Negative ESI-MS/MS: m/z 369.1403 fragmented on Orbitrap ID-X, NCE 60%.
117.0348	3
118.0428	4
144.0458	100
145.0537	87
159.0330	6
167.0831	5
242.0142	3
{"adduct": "[M-H]-", "neutral_mass": "370.1463", "formula": "C19H22N4O2S", "fragments": "145.0537 C9H7NO-; 144.0458 C9H6NO-; 117.0348 C8H5O-", "smiles": "COc1ccc2[nH]cc(CC(=O)NC3CCN(c4nccs4)CC3)c2c1"}
